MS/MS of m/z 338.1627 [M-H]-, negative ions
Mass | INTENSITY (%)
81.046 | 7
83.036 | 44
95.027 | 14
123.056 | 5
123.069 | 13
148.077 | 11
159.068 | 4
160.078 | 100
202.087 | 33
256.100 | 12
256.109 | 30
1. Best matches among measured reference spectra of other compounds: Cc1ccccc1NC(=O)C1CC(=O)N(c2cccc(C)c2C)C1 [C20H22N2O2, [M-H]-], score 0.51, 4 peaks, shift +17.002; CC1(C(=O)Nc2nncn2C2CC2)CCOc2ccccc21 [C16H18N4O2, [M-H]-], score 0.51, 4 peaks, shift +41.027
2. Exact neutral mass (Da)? 339.1695
3. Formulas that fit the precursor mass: C18H21N5O2 (+1.3 ppm), C13H27FN3O4P (-6.9 ppm), C12H26ClN5O4 (+7.8 ppm); 33 CHNOPSFCl formulas within 10 ppm
4. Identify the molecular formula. C18H21N5O2
5. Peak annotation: 202.087 C12H12NO2-; 160.078 C10H10NO-; 159.068 C8H7N4-; 148.077 C9H10NO-; 123.069 C5H7N4-; 123.056 C6H7N2O-; 83.036 C2H3N4-
6. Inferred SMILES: O=C(Nc1nncn1C1CC1)C1CCC(=O)N(Cc2ccccc2)C1
7. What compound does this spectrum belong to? 1-benzyl-N-(4-cyclopropyl-4H-1,2,4-triazol-3-yl)-6-oxopiperidine-3-carboxamide
8. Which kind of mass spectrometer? Bruker timsTOF Pro 2
9. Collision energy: 60 eV
10. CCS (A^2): 202.7
